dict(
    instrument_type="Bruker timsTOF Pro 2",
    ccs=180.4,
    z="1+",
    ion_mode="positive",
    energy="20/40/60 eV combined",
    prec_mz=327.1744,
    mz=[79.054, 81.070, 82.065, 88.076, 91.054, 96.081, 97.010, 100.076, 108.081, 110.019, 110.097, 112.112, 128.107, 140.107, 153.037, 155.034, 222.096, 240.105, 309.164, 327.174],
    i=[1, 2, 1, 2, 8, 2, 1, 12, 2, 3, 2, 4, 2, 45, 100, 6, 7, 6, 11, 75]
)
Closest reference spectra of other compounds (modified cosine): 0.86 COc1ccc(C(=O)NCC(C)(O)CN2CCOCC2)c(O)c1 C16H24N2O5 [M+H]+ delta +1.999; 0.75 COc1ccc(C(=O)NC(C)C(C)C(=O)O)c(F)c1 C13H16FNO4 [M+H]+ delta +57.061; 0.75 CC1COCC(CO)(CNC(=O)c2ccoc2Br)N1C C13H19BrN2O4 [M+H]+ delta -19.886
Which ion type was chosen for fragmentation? [M+H]+
Mass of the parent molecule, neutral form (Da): 326.1664
Formula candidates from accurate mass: C16H26N2O3S (+2.2 ppm), C14H31O4PS (-2.9 ppm), C12H25F2N4O2P (-3.7 ppm); 37 CHNOPSFCl formulas within 10 ppm
Molecular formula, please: C16H26N2O3S
For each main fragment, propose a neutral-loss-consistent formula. 309.164 C16H25N2O2S+; 222.096 C12H16NOS+; 153.037 C8H9OS+; 140.107 C8H14NO+; 100.076 C5H10NO+
Diagnostic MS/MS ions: 100.076 = methylene-morpholinium
Give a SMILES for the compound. CCc1cc(C(=O)NCC(C)(O)CN2CCOCC2)sc1C
